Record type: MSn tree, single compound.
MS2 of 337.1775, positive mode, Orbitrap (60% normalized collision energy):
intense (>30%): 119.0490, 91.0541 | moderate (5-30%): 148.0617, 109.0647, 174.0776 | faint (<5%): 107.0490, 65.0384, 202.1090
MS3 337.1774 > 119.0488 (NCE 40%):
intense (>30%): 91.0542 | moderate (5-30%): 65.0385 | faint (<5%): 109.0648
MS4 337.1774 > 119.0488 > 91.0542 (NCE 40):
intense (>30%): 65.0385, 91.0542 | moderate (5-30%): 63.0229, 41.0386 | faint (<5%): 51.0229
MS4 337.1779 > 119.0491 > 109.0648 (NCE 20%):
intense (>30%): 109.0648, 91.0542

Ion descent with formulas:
C18H21N6O+ -(C10H14N6)-> C8H7O+ -(CO)-> C7H7+
Question: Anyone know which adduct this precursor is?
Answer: [M+H]+
Question: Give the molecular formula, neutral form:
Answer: C18H20N6O
Question: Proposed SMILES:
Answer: Cc1ccccc1C(=O)NC1CCN(c2ncnc3nc[nH]c23)CC1
